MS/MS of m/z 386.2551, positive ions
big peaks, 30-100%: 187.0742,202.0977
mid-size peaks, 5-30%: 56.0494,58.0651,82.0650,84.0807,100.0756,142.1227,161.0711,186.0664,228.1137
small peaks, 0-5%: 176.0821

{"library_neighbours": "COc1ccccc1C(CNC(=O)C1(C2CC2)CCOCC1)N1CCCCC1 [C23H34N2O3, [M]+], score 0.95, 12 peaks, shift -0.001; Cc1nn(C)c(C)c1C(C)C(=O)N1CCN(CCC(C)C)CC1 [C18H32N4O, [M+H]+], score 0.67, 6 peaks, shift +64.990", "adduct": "[M+H]+", "neutral_mass": "385.2478", "candidate_formulas": "C21H31N5O2 (+0.1 ppm), C18H35ClF3N3 (+1.7 ppm), C16H32ClN9 (+2.3 ppm), C15H37Cl2N7 (-2.4 ppm); 16 CHNOPSFCl formulas within 5 ppm", "formula": "C21H31N5O2", "fragments": "202.0977 C11H12N3O+, 161.0711 C9H9N2O+, 142.1227 C8H16NO+, 84.0807 C5H10N+, 56.0494 C3H6N+", "groups": "methoxy; tertiary amine; benzene ring; piperazine; morpholine; pyrimidine", "smiles": "COc1cccc2ncnc(N3CCN(CC4CN(C(C)C)CCO4)CC3)c12", "instrument": "Orbitrap ID-X", "collision_energy": "NCE 60%"}
